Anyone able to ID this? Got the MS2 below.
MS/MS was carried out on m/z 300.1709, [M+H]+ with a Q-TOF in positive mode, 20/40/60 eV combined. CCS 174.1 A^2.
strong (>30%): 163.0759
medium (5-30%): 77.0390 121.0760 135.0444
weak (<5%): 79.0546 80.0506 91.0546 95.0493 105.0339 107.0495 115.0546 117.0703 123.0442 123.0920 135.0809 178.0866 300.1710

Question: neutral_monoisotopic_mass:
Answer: 299.1634
Question: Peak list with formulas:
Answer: 178.0866 C10H12NO2+, 163.0759 C10H11O2+, 135.0444 C8H7O2+, 121.0760 C7H9N2+, 117.0703 C9H9+, 107.0495 C7H7O+, 79.0546 C6H7+, 77.0390 C6H5+
Question: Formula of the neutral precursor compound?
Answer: C17H21N3O2
Question: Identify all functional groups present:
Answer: secondary amine, benzene ring, pyrimidine
Question: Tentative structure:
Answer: c1cc(CNCc2cnc(C)nc2C)c2c(c1)OCCCO2
Question: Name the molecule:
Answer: [(3,4-dihydro-2H-1,5-benzodioxepin-6-yl)methyl][(2,4-dimethylpyrimidin-5-yl)methyl]amine
